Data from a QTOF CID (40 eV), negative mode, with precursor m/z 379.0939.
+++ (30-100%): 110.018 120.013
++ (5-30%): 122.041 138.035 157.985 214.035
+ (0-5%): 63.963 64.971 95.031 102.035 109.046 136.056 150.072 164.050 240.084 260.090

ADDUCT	[M-H]-
FORMULA	C18H18F2N2O3S
SMILES	Cc1ccc(CNC(=O)c2ccc(F)c(S(=O)(=O)N3CCC3)c2)cc1F
NAME	3-(azetidine-1-sulfonyl)-4-fluoro-N-[(3-fluoro-4-methylphenyl)methyl]benzamide
